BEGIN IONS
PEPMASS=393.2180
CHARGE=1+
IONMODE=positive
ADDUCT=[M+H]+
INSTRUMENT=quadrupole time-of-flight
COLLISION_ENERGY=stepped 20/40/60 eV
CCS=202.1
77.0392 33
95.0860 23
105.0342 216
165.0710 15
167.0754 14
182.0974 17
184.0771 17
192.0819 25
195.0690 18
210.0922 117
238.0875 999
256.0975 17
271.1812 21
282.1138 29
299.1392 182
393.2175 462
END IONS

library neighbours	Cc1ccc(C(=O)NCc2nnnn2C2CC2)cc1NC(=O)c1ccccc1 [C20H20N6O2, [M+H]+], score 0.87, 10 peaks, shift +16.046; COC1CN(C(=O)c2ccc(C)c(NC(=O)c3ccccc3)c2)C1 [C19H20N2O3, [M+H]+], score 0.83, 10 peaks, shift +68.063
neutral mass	392.2100
candidate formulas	C21H29FN2O4 (-1.1 ppm), C24H28N2O3 (+1.9 ppm), C21H32N2O3S (-6.7 ppm), C14H31F3N4O3S (+9.8 ppm); 64 CHNOPSFCl formulas within 10 ppm
formula	C24H28N2O3
precursor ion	C24H29N2O3+
rdbe	12
smiles	Cc1ccc(C(=O)N2CCOC3(CCCCC3)C2)cc1NC(=O)c1ccccc1
